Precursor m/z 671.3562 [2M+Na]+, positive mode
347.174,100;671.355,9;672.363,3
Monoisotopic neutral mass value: 324.1838. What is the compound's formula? C20H24N2O2. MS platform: Bruker timsTOF Pro 2. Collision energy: 20 eV. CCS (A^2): 262.0.
